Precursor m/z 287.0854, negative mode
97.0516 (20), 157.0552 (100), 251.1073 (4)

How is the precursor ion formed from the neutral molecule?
[M+Cl]-
What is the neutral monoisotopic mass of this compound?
252.1157
Formula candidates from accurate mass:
C11H22Cl2N2 (0.0 ppm), C12H19F3S (+0.2 ppm), C10H16N6S (+1.1 ppm), C17H16O2 (+3.8 ppm); 8 CHNOPSFCl formulas within 5 ppm
Formula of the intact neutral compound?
C10H16N6S
Which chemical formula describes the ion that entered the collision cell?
C10H16ClN6S-
Fragment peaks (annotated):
251.1073 C10H15N6S-; 157.0552 C5H9N4S-; 97.0516 C3H5N4-
So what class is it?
Organoheterocyclic compounds > Azoles > Imidazoles
Tentative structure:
CN=C(NC#N)NCCSCc1nc[nH]c1C
What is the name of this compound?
cimetidine
Instrument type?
Orbitrap ID-X
Collision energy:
20% (normalized)
